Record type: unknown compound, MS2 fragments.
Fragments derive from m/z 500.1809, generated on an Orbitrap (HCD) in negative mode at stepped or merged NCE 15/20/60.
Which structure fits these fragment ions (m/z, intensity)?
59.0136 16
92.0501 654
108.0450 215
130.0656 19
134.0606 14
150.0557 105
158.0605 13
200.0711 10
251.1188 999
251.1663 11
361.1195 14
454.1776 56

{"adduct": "[M+HCOO]-", "formula": "C27H25N3O4", "smiles": "CC(=O)N1CC(C(=O)N2c3ccccc3CCC2C(=O)Nc2ccccc2)Oc2ccccc21"}
